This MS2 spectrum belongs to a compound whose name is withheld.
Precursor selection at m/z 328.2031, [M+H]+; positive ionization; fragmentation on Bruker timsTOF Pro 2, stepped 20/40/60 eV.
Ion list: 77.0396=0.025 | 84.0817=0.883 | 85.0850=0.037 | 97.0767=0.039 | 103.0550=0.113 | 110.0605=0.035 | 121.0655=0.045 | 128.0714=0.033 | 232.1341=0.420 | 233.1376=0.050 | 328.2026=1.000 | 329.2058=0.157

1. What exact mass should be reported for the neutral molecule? 327.1947
2. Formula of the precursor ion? C19H26N3O2+
3. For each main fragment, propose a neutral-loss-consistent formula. 232.1341 C14H18NO2+; 128.0714 C6H10NO2+; 121.0655 C8H9O+; 110.0605 C6H8NO+; 103.0550 C8H7+; 97.0767 C5H9N2+; 84.0817 C5H10N+
4. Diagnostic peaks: 84.0817 = tetrahydropyridinium (piperidine type), 77.0396 = phenyl
5. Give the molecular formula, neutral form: C19H25N3O2
6. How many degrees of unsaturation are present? 9
7. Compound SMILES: CCc1nccn1C1CCCN(C(=O)C(O)Cc2ccccc2)C1
8. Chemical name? (2S)-1-[3-(2-ethyl-1H-imidazol-1-yl)piperidin-1-yl]-2-hydroxy-3-phenylpropan-1-one
